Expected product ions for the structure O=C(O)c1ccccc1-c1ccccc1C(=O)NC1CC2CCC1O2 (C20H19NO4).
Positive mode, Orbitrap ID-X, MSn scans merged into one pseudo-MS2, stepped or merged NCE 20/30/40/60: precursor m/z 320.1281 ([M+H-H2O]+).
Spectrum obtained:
dominant [>30%]: 181.0648 [C13H9O+]; 152.0620 [C12H8+]; 153.0698 [C12H9+] | intermediate [5-30%]: 79.0541 [C6H7+]; 169.0648 [C12H9O+] | minor [<5%]: 145.0648; 151.0542 [C12H7+]; 126.0463; 95.0491 [C6H7O+]; 97.0647 [C6H9O+]
